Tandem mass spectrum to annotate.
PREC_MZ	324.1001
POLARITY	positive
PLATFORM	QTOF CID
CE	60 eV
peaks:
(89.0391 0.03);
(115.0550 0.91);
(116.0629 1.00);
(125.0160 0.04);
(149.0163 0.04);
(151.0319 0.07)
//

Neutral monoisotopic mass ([M+H]+): 324.1001 - 1.0073 = 323.0928 Da
Formula: C16H18ClNO4, +1.2 ppm, RDBE 8 (one of 63 candidates at 10 ppm).
Given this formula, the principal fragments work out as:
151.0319 C9H8Cl+, loss of C7H11NO4
149.0163 C9H6Cl+, loss of C7H13NO4
125.0160 C7H6Cl+, loss of C9H13NO4; chlorobenzyl
116.0629 C9H8+, loss of C7H11ClNO4
115.0550 C9H7+, loss of C7H12ClNO4
Fragment-to-structure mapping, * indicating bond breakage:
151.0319 *C1(c2cccc(Cl)c2)CC1
149.0163 *C1(c2cccc(Cl)c2)CC1
116.0629 *c1cccc(C2(*)CC2)c1
115.0550 *c1cccc(C2(*)CC2)c1
Best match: O=C(O)C1(O)CCCN(C(=O)C2(c3cccc(Cl)c3)CC2)C1 [C16H18ClNO4]
